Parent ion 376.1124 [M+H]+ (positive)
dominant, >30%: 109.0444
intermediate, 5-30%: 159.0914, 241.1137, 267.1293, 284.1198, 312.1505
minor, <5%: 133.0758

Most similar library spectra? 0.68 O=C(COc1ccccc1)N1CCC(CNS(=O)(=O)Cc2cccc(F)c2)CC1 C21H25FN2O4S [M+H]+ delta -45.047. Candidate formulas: C10H19F6N3O3S (0.0 ppm), C18H18FN3O3S (-0.4 ppm), C16H12F3N7O (-1.1 ppm); 61 CHNOPSFCl formulas within 5 ppm. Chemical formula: C18H18FN3O3S. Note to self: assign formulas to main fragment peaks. 312.1505 C18H19FN3O+, 284.1198 C16H15FN3O+, 241.1137 C15H14FN2+, 159.0914 C10H11N2+, 133.0758 C8H9N2+, 109.0444 C7H6F+. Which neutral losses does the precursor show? O2S (sulfur dioxide) to 312.1505. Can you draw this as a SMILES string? O=C(CN1c2ccccc2N(C2CC2)S1(=O)=O)NCc1ccc(F)cc1. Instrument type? Orbitrap ID-X. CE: NCE 20.
